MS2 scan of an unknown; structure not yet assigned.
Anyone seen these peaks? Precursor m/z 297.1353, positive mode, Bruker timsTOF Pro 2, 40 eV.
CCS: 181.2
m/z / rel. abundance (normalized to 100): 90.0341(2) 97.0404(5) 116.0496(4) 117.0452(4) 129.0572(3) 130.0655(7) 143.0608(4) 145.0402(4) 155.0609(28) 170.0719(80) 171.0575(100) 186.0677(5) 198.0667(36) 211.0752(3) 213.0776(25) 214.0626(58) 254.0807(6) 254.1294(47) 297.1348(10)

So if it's [M+H]+, the molecule itself is 297.1353 - 1.0073 = 296.1280 Da.
Tolerance 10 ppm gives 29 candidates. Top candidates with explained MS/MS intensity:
C8H18ClFN8O +1.4 ppm, 70%
C16H16N4O2 +2.4 ppm, 76%
C8H20N6O4S +4.6 ppm, 54%
Going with C16H16N4O2 here - most fragments fit it, +2.4 ppm off, RDBE 11.
Explained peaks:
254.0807 C13H10N4O2+, loss of C3H7
213.0776 C11H9N4O+, loss of C5H8O
171.0575 C10H7N2O+, loss of C6H10N2O
155.0609 C10H7N2+, loss of C6H10N2O2
145.0402 C8H5N2O+, loss of C8H12N2O
143.0608 C9H7N2+, loss of C7H10N2O2
117.0452 C7H5N2+, loss of C9H12N2O2
97.0404 C4H5N2O+, loss of C12H12N2O
Product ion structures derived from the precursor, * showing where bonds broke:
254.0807 *Cc1nc(-c2ccc(Oc3ncccn3)cc2)no1
171.0575 *c1ccc(Oc2ncccn2)cc1
145.0402 *c1ccc(-c2noc(*)n2)cc1
97.0404 *Oc1ncccn1
It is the C16H16N4O2 compound drawn as CC(C)Cc1nc(-c2ccc(Oc3ncccn3)cc2)no1.
